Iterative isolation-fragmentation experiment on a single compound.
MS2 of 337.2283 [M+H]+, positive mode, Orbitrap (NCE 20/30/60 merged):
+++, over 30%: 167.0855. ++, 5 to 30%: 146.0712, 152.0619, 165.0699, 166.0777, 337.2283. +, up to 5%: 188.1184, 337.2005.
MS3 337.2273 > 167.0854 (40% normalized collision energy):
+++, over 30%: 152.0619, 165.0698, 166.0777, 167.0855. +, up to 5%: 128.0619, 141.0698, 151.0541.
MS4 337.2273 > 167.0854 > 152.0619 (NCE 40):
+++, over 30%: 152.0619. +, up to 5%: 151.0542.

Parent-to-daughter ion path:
C22H29N2O+ -(C9H18N2O)-> C13H11+ -(CH3)-> C12H8+
Question: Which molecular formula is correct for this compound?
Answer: C22H28N2O
Question: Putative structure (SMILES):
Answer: CC(C)(C)NC(=O)C1CCN(C(c2ccccc2)c2ccccc2)C1
Question: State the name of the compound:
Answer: N-tert-butyl-1-(diphenylmethyl)pyrrolidine-3-carboxamide
